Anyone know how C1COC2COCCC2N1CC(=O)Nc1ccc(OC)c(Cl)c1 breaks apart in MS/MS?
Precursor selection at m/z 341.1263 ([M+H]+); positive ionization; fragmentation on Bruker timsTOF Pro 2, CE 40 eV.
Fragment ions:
mz,intensity
72.0444,3
84.0814,4
86.0603,10
88.0765,3
98.0611,2
112.0760,26
121.0762,3
125.0837,3
126.0919,55
128.0707,21
151.0865,4
156.1026,100
165.1044,7
170.0377,5
177.1017,5
177.1061,2
